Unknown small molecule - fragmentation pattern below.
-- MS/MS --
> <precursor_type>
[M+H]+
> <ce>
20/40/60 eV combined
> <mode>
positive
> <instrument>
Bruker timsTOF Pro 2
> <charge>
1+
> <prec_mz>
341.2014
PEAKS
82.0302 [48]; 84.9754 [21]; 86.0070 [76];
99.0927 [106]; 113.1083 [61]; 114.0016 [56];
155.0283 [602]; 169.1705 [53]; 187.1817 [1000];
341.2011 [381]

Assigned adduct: [M+H]+. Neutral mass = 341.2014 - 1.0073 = 340.1941 Da.
formula_candidates=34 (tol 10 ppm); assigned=C16H28N4O2S; error=+2.4 ppm; rdbe=5
What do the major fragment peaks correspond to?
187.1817 C10H23N2O+, loss of C6H6N2OS
169.1705 C10H21N2+, loss of C6H8N2O2S
155.0283 C6H7N2OS+, loss of C10H22N2O
113.1083 C6H13N2+, loss of C10H16N2O2S
99.0927 C5H11N2+, loss of C11H18N2O2S
82.0302 C4H4NO+, loss of C12H25N3OS
Record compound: 3,3-dimethyl-1-{4-[3-methyl-5-(methylamino)-1,2-thiazole-4-carbonyl]piperazin-1-yl}butan-2-ol [C16H28N4O2S] CNc1snc(C)c1C(=O)N1CCN(CC(O)C(C)(C)C)CC1
